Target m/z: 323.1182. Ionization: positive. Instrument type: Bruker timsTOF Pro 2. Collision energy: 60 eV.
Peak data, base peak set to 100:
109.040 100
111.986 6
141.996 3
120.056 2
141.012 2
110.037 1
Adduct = [M+H]+
Formula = C14H18N4O3S
Groups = carboxylic acid, amide, pyrazole, thiazole
Smiles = Cc1cc(C(=O)NCc2nc(C(=O)O)cs2)nn1C(C)(C)C
